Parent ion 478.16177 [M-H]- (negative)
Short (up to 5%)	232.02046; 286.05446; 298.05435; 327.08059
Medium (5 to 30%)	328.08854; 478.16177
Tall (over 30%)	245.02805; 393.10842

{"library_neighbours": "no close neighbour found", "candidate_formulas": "C19H26N7O6P (+1.7 ppm), C23H25ClF3N5O (-1.9 ppm), C19H27ClN9O2P (-4.9 ppm), C16H32F2N3O7PS (+5.0 ppm); 138 CHNOPSFCl formulas within 5 ppm", "formula": "C23H25ClF3N5O", "fragments": "393.10842 C19H17ClF3N4-; 327.08059 C17H13ClFN4-", "smiles": "CC(C)NC(=O)N1CCC(N=C2Nc3cc(F)ccc3N(CC(F)F)c3ccc(Cl)cc32)C1", "name": "NVS-PAK1-1", "instrument": "Orbitrap ID-X, MSn scans merged into one pseudo-MS2", "collision_energy": "NCE 20/30/40/60 merged"}
